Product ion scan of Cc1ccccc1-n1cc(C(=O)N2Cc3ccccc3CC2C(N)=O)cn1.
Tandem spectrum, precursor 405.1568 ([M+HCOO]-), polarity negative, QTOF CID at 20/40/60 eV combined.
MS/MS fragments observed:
Product m/z, Height
116.051, 3
157.077, 71
201.067, 13
207.056, 3
209.072, 39
252.077, 7
316.145, 16
341.142, 2
359.151, 100
Ion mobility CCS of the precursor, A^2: 197.6
